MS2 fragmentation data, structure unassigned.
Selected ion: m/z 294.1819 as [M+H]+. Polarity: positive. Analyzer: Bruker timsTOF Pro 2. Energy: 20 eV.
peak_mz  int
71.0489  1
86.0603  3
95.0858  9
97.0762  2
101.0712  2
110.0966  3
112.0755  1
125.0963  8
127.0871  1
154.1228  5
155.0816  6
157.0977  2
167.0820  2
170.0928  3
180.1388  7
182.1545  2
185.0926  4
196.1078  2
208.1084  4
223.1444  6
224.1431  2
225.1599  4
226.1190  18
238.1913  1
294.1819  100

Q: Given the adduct [M+H]+, what is the neutral mass? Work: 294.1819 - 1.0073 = 293.1746 Da.
13 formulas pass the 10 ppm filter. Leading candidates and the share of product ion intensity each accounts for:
C8H23N9OS 0.0 ppm, 75%
C15H23N3O3 +2.3 ppm, 98%
C10H24ClN7O +5.2 ppm, 73%
No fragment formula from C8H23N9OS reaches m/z 182.1545, yet C15H23N3O3 explains it as C11H20NO+.
Most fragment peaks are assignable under C15H23N3O3, so it is kept (+2.3 ppm, RDBE 6).
Formulas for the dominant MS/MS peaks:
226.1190 C10H16N3O3+, loss of C5H8
208.1084 C10H14N3O2+, loss of C5H10O
180.1388 C11H18NO+, loss of C4H6N2O2
155.0816 C7H11N2O2+, loss of C8H13NO
154.1228 C9H16NO+, loss of C6H8N2O2
125.0963 C8H13O+, loss of C7H11N3O2
95.0858 C7H11+, loss of C8H13N3O3
86.0603 C4H8NO+, loss of C11H16N2O2
Possible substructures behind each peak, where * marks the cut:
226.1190 *OCCC(*)N1CC(OCc2nc(C)no2)C1
180.1388 *C1CN(C2CCOC3(CCC3)C2)C1
155.0816 *CC(C*)OCc1nc(C)no1
125.0963 *C1CCOC2(CCC2)C1
Hence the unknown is Cc1noc(COC2CN(C3CCOC4(CCC4)C3)C2)n1, corresponding to C15H23N3O3.
